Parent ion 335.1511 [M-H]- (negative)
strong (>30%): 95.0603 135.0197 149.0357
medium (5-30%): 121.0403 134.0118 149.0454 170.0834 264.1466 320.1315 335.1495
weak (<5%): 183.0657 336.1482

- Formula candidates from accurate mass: C19H20N4O2 (-0.7 ppm), C11H22ClFN8O (-1.6 ppm), C15H28O6S (-6.8 ppm); 42 CHNOPSFCl formulas within 10 ppm
- Molecular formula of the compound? C19H20N4O2
- Any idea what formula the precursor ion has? C19H19N4O2-
- How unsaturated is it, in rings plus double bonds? 12
- Compound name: 4-[(3,5-dimethyl-1H-pyrazol-1-yl)methyl]-N-(1-methyl-6-oxo-1,6-dihydropyridin-3-yl)benzamide
- What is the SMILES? Cc1cc(C)n(Cc2ccc(C(=O)Nc3ccc(=O)n(C)c3)cc2)n1
- Which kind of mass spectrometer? Bruker timsTOF Pro 2
- Energy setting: 40 eV
- CCS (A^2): 215.6
